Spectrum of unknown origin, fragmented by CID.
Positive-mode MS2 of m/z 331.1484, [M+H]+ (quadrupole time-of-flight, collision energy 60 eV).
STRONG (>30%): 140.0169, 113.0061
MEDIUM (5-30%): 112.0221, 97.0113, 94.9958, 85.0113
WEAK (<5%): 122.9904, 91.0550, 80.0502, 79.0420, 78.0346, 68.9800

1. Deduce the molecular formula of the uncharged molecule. C18H22N2O2S
2. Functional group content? amide, tertiary amine, benzene ring, morpholine, thiophene
3. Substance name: 5-[(5,5-dimethyl-2-phenylmorpholin-4-yl)methyl]thiophene-3-carboxamide
4. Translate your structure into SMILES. CC1(C)COC(c2ccccc2)CN1Cc1cc(C(N)=O)cs1
